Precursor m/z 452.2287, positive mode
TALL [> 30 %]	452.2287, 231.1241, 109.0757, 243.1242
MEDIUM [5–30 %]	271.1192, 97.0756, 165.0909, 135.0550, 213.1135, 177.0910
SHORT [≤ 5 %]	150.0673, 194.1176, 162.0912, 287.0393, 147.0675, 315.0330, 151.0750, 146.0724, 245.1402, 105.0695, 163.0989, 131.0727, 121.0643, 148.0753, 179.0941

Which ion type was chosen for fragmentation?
[M+H]+
Chemical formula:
C24H29N5O4
Annotate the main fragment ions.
271.1192 C14H15N4O2+; 243.1242 C13H15N4O+; 231.1241 C12H15N4O+; 213.1135 C12H13N4+; 165.0909 C10H13O2+; 135.0550 C7H7N2O+; 109.0757 C6H9N2+; 97.0756 C5H9N2+
Propose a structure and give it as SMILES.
COc1ccc(CCNC(=O)Cn2c(-n3nc(C)cc3C)nc3c(c2=O)CCC3)cc1OC
MS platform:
Orbitrap ID-X
Energy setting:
stepped or merged NCE 20/45/60
